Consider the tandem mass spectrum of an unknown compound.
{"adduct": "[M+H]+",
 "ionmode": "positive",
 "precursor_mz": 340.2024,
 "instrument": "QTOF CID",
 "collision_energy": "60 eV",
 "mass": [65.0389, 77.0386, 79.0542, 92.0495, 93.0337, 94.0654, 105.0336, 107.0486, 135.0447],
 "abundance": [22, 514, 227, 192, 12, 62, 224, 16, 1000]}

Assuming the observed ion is [M+H]+, M is 340.2024 - 1.0073 = 339.1951 Da.
29 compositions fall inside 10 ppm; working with C20H25N3O2 (+1.3 ppm; RDBE 10).
Assign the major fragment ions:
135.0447 C8H7O2+, loss of C12H19N3
105.0336 C7H5O+, loss of C13H21N3O
94.0654 C6H8N+, loss of C14H18N2O2
92.0495 C6H6N+, loss of C14H20N2O2
79.0542 C6H7+, loss of C14H19N3O2
77.0386 C6H5+, loss of C14H21N3O2; phenyl
Putative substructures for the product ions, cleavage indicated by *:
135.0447 *Cc1cccc2c1OCO2
94.0654 *Cc1cccnc1
92.0495 *Cc1cccnc1
In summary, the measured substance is C(C1CCN(Cc2cccc3c2OCO3)C1)N(C)Cc1cccnc1, of composition C20H25N3O2.
Heads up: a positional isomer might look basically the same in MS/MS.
